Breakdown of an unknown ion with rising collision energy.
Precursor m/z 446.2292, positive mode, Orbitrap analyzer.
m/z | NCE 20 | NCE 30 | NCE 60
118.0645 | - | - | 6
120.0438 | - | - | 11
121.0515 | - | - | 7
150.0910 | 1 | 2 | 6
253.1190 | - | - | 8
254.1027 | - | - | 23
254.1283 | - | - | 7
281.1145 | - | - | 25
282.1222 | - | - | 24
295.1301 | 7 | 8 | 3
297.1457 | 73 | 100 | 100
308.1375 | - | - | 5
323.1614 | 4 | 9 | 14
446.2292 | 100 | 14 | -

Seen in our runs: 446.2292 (C24H28N7O2+) tops the low-energy scan, 297.1457 (C15H17N6O+) tops the high-energy scan.
Adduct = [M+H]+
Fragments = 323.1614 C17H19N6O+; 297.1457 C15H17N6O+; 281.1145 C14H13N6O+; 254.1027 C13H12N5O+; 120.0438 C7H6NO+
Formula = C24H27N7O2
Smiles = COc1cccc(Nc2nc(N3CCN(c4ccccc4OC)CC3)nc3c2cnn3C)c1
